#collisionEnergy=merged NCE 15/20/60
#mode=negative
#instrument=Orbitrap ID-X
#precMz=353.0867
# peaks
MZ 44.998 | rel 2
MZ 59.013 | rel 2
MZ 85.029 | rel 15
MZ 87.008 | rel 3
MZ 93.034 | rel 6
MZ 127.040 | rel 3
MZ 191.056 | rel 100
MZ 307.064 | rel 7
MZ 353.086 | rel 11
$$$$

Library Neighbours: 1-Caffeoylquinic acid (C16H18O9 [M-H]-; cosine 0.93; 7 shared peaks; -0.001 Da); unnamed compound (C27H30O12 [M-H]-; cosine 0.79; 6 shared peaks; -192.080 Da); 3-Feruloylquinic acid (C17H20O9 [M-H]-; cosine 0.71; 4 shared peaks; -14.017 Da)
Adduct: [M-H]-
Neutral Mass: 354.0951
Candidate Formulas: C20H16ClFN2O (+1.3 ppm), C16H18O9 (-3.1 ppm), C12H19F5O4S (+4.4 ppm), C15H16ClF5N2 (+5.0 ppm); 59 CHNOPSFCl formulas within 5 ppm
Formula: C16H18O9
Fragments: 191.056 C7H11O6-; 93.034 C6H5O-; 85.029 C4H5O2-
Diagnostic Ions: 191.056 = quinate, 59.013 = acetate or sugar cross-ring ion
Class: Organooxygen compounds / Alcohols and polyols
Np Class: Shikimates and Phenylpropanoids; Phenylpropanoids (C6-C3); Cinnamic acids and derivatives
Groups: carboxylic acid, ester, phenol, alcohol, benzene ring
Smiles: O=C(C=Cc1ccc(O)c(O)c1)OC1CC(O)(C(=O)O)CC(O)C1O
